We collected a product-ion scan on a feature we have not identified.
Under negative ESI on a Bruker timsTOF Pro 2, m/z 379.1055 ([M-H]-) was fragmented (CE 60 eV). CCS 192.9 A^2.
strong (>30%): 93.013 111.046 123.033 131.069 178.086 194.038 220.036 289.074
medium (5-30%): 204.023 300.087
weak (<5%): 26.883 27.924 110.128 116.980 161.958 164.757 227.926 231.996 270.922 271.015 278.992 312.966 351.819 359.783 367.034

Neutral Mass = 380.1139
Fragments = 194.038 C10H9ClNO-, 131.069 C6H11O3-, 111.046 C6H7O2-
Formula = C18H21ClN2O5
Groups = carboxylic acid, amide, lactam, benzene ring, aryl chloride
Smiles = O=C(O)CC1(NC(=O)c2ccc(Cl)c(N3CCCC3=O)c2)CCOCC1
